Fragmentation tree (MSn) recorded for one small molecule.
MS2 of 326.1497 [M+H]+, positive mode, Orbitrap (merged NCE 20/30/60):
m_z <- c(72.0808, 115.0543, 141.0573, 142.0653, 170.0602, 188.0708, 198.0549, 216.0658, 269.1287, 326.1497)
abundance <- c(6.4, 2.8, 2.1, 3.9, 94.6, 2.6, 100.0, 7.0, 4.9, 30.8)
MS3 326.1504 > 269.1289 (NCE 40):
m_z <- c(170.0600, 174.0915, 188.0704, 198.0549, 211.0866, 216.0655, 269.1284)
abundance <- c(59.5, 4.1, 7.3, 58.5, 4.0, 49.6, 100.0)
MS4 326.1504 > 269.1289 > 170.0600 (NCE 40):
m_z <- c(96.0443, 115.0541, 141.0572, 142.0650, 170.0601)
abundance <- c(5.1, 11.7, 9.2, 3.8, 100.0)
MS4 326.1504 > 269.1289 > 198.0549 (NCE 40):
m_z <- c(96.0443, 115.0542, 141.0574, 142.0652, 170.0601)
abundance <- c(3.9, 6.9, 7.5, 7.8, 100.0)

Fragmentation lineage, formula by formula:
C18H20N3O3+ -(C2H3NO)-> C16H17N2O2+ -(C5H9NO)-> C11H8NO+
C18H20N3O3+ -(C2H3NO)-> C16H17N2O2+ -(C4H9N)-> C12H8NO2+
Q: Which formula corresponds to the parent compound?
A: C18H19N3O3
Q: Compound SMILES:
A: CC1CN(C(=O)c2cccc(Oc3ccccn3)c2)CC(=O)N1C
